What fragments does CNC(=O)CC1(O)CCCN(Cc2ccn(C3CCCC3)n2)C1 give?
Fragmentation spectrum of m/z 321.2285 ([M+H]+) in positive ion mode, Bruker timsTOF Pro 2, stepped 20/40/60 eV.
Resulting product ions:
strong (>30%): 81.045 [C4H5N2+] 149.108 [C9H13N2+] 321.229 [C17H29N4O2+]
medium (5-30%): 303.218 [C17H27N4O+]
weak (<5%): 83.060 [C4H7N2+]
